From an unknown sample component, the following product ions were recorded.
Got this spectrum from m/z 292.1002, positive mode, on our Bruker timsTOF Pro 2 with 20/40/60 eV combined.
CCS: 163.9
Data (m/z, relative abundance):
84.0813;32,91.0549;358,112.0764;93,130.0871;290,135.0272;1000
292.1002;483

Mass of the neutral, [M+H]+ basis: 292.1002 - 1.0073 = 291.0929 Da
Formula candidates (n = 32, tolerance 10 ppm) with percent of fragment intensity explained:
C15H17NO3S 0.0 ppm, 100%
C8H17N7OS2 -2.3 ppm, 84%
C9H18N5O2PS +3.6 ppm, 100%
C12H18FNO4S -3.9 ppm, 100%
C8H14FN7O2S +5.3 ppm, 100%
Tie-break: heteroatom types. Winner C15H17NO3S (0.0 ppm, RDBE 8); runner-up C9H18N5O2PS needs more element kinds.
Annotated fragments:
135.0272 C8H7S+, loss of C7H11NO3
130.0871 C6H12NO2+, loss of C9H6OS
112.0764 C6H10NO+, loss of C9H8O2S
91.0549 C7H7+, loss of C8H11NO3S; benzyl/tropylium
84.0813 C5H10N+, loss of C10H8O3S; tetrahydropyridinium (piperidine type)
Portions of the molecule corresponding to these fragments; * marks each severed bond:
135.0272 *C1CSc2ccccc21
130.0871 *N1CCC(C(=O)O)CC1
84.0813 *C1CCN(*)CC1
The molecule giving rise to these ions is O=C(O)C1CCN(C(=O)C2CSc3ccccc32)CC1 (C15H17NO3S).
